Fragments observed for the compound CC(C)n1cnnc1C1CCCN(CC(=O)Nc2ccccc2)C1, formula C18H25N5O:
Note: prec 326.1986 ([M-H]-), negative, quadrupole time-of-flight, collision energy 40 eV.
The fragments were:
> 92.0509 [65] = C6H6N-
> 121.0639 [16]
> 122.0714 [28] = C6H8N3-
> 149.0720 [100] = C8H9N2O-
> 161.0716 [9] = C9H9N2O-
> 163.0982 [20] = C8H11N4-
> 191.0936 [5] = C9H11N4O-
> 284.1522 [8] = C15H18N5O-
Collision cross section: 190.9
